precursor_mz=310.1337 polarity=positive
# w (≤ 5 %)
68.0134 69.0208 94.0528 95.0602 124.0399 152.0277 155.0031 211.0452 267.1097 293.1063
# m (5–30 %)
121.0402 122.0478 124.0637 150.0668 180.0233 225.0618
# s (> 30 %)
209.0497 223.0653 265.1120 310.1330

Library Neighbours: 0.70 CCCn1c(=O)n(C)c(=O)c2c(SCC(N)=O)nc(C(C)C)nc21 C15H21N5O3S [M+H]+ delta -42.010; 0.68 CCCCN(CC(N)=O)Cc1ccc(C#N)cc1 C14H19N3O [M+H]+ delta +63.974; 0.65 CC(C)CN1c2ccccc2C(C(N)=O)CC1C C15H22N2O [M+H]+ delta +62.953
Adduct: [M+H]+
Candidate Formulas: C14H25Cl2NO2 (+0.6 ppm), C13H19N5O2S (+1.5 ppm), C14H20N3O3P (+7.1 ppm), C7H19ClF3N7O (-8.9 ppm); 32 CHNOPSFCl formulas within 10 ppm
Formula: C13H19N5O2S
Fragments: 265.1120 C12H17N4OS+, 223.0653 C9H11N4OS+, 209.0497 C8H9N4OS+, 180.0233 C7H6N3OS+, 94.0528 C5H6N2+
Smiles: CCCCN(CC(N)=O)c1nn2c(=O)cc(CC)nc2s1
Instrument: Bruker timsTOF Pro 2
Collision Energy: 20/40/60 eV combined
Ccs: 172.6
